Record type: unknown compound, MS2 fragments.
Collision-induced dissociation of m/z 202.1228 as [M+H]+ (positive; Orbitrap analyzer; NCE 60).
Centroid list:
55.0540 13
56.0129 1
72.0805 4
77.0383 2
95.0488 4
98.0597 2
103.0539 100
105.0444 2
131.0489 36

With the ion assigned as [M+H]+, the free molecule has mass 202.1228 - 1.0073 = 201.1155.
2 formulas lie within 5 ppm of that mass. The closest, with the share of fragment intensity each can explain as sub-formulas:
C13H15NO +0.8 ppm, 99%
C10H16FNO2 -4.9 ppm, 15%
Fragment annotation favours C13H15NO, with a +0.8 ppm error and RDBE of 7.
Consistent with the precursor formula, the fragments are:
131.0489 C9H7O+, loss of pyrrolidine (C4H9N)
103.0539 C8H7+, loss of C5H9NO
95.0488 C6H7O+, loss of C7H9N
72.0805 C4H10N+, loss of C9H6O
55.0540 C4H7+, loss of C9H9NO
Assign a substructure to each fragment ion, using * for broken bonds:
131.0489 *C(=O)C=Cc1ccccc1
103.0539 *C=Cc1ccccc1
72.0805 *N1CCCC1
55.0540 *CCCC*
Everything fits 1-Cinnamoylpyrrolidine, C13H15NO, SMILES O=C(C=Cc1ccccc1)N1CCCC1.
Chemical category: Phenylpropanoids and polyketides / Cinnamic acids and derivatives
Has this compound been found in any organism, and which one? Piper nigrum, Piper wightii, Piper taiwanense and others
